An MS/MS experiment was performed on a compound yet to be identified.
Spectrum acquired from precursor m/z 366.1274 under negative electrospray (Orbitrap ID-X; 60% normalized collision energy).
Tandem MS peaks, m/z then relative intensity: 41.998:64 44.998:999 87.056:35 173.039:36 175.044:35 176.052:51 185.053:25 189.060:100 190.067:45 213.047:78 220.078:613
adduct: [M+HCOO]-
neutral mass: 321.1289
precursor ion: C17H18F2N3O4-
fragments: 220.078 C12H11FNO2-, 213.047 C12H6FN2O-, 190.067 C11H9FNO-, 189.060 C11H8FNO-, 176.052 C10H7FNO-, 175.044 C10H6FNO-, 41.998 CNO-
diagnostic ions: 41.998 = cyanate
formula: C16H17F2N3O2
rdbe: 9
groups: amide, benzene ring, pyrazole, aryl fluoride
smiles: Cn1cc(NC(=O)C2(c3ccc(F)cc3F)CCOCC2)cn1
